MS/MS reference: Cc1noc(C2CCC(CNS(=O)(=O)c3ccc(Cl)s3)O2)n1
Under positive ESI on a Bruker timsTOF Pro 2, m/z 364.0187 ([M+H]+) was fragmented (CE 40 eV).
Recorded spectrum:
mass/charge, Relative
180.9186, 100
132.9514, 21
104.9563, 19
149.0713, 18
116.9565, 10
93.0339, 8
82.0655, 8
137.0719, 7
